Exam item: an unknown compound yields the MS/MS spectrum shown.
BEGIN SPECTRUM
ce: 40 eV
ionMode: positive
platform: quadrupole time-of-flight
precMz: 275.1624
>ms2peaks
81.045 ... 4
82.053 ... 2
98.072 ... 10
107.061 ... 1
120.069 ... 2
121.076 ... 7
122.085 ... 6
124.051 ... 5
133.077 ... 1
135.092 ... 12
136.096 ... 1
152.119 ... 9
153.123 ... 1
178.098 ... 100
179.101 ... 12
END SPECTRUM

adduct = [M+H]+
formula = C13H18N6O
smiles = Cn1ccc(NC(=O)NCC2CCn3ccnc3C2)n1
